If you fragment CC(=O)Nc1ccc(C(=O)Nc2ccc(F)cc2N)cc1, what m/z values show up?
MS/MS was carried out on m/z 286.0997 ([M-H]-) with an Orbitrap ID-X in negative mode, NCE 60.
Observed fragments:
# +++ 30-100%
92.0504 [C6H6N-], 151.0311 [C7H4FN2O-], 225.0699
# ++ 5-30%
116.0714, 131.0250 [C7H3N2O-], 134.0610 [C8H8NO-], 226.0779 [C13H9FN3-], 268.0876 [C15H11FN3O-]
